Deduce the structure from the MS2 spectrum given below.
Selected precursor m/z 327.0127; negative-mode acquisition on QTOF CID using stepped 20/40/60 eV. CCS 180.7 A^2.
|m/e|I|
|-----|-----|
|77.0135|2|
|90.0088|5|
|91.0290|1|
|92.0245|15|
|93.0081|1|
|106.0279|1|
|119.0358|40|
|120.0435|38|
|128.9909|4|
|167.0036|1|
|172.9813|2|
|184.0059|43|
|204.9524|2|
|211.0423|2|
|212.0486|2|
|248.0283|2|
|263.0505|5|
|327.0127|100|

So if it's [M-H]-, the molecule itself is 327.0127 + 1.0073 = 328.0200 Da.
Tolerance 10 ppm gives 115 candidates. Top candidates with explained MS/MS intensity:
C12H10ClFN4O2S +0.8 ppm, 100%
C11H10FN4O3PS +1.4 ppm, 100%
C8H11F2N4O4PS -2.1 ppm, 99%
C10H6F2N6O3S +2.9 ppm, 99%
Equal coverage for C12H10ClFN4O2S and C11H10FN4O3PS in the MS/MS; the formula we report is C12H10ClFN4O2S (+0.8 ppm, RDBE 9).
The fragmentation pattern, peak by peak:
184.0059 C5H4N4O2S-, loss of C7H5ClF
128.9909 C6H3ClF-, loss of C6H6N4O2S
119.0358 C5H3N4-, loss of C7H6ClFO2S
92.0245 C4H2N3-, loss of C8H7ClFNO2S
90.0088 C4N3-, loss of C8H9ClFNO2S
Proposed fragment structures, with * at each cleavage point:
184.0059 *S(=O)(=O)Nc1nn(C)cc1C#N
128.9909 *c1ccc(Cl)c(F)c1
119.0358 *Nc1nn(C)cc1C#N
92.0245 *c1nn(*)cc1C#N
Candidate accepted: Cn1cc(C#N)c(NS(=O)(=O)Cc2ccc(Cl)c(F)c2)n1, C12H10ClFN4O2S.
